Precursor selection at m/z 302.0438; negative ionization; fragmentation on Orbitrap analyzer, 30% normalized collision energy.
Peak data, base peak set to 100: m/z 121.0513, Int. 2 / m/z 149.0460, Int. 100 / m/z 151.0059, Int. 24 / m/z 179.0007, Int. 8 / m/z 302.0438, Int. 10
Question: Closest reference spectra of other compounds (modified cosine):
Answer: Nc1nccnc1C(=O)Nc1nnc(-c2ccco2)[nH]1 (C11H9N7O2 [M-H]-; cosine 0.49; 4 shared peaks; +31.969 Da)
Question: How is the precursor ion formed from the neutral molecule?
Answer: [M-H]-
Question: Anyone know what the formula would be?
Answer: C13H10ClN5O2
Question: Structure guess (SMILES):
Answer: Cn1nccc1C(=O)Nc1nnc(-c2ccccc2Cl)o1
